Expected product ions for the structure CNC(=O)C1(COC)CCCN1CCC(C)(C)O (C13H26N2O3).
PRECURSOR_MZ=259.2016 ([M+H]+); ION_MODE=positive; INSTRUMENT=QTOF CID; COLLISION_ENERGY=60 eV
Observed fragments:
m/z|rel. int.|assignment
67.042|0.14|C4H5N+
68.050|0.05|C4H6N+
69.071|0.04|C5H9+
70.065|0.08|C4H8N+
80.050|0.14|C5H6N+
82.065|1.00|C5H8N+
83.050|0.05|C5H7O+
84.080|0.13|C5H10N+
85.065|0.14|C5H9O+
86.061|0.18|C4H8NO+
94.066|0.08|C6H8N+
96.081|0.21|C6H10N+
98.060|0.13|C5H8NO+
98.097|0.05|C6H12N+
110.061|0.06|C6H8NO+
111.069|0.05|C6H9NO+
112.076|0.13|C6H10NO+
113.084|0.02|C6H11NO+
114.092|0.63|C6H12NO+
126.092|0.24|C7H12NO+
Ion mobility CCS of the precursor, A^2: 158.2
